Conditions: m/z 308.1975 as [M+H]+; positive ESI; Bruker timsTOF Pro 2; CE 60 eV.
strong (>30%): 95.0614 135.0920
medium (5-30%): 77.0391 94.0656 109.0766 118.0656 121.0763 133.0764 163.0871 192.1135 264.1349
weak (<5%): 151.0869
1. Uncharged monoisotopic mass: 307.1896
2. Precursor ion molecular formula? C16H26N3O3+
3. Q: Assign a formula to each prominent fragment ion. 264.1349 C13H18N3O3+, 163.0871 C9H11N2O+, 135.0920 C8H11N2+, 95.0614 C5H7N2+, 94.0656 C6H8N+
4. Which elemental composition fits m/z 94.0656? C6H8N+
5. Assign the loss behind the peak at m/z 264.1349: C3H8
6. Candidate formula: C16H25N3O3
7. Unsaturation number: 6
8. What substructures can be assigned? carboxylic acid, amide, imidazole
9. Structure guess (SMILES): CCC(CC)(CNC(=O)C1CCc2cnc(C)n2C1)C(=O)O
